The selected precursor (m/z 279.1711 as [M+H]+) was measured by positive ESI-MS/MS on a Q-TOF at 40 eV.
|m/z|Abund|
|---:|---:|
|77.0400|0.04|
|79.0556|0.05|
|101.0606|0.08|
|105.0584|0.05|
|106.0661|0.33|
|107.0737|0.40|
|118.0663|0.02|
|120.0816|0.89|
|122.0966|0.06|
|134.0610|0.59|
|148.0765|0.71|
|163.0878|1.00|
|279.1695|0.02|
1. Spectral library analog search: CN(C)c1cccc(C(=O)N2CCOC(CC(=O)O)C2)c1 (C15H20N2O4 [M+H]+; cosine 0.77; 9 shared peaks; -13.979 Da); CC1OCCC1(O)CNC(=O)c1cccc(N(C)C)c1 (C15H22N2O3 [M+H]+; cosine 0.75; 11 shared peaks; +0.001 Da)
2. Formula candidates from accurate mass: C15H22N2O3 (+2.8 ppm), C13H27O4P (-3.1 ppm), C13H24F2N2S (+3.6 ppm), C9H23N6O2P (+6.5 ppm), C8H19FN8O2 (+8.4 ppm); 13 CHNOPSFCl formulas within 10 ppm
3. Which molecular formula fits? C15H22N2O3
4. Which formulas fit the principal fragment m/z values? 163.0878 C9H11N2O+, 148.0765 C9H10NO+, 120.0816 C8H10N+
5. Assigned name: 3-(dimethylamino)-N-[(4-hydroxyoxan-4-yl)methyl]benzamide
6. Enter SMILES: CN(C)c1cccc(C(=O)NCC2(O)CCOCC2)c1
